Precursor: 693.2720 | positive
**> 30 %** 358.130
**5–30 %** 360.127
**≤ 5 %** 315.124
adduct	[2M+Na]+
formula	C17H22ClN3O2
instrument	Bruker timsTOF Pro 2
collision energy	20/40/60 eV combined
ccs	239.4
